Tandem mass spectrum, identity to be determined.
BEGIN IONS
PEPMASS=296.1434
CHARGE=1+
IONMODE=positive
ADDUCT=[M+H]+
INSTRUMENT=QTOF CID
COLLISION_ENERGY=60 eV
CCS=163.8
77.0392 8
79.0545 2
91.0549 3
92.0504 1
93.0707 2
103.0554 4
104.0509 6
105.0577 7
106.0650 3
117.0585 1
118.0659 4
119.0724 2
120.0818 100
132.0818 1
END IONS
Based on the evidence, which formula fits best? C14H21N3O2S. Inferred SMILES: O=S(=O)(N1CCCC1)N1CCN(c2ccccc2)CC1. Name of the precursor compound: 1-phenyl-4-(pyrrolidine-1-sulfonyl)piperazine.
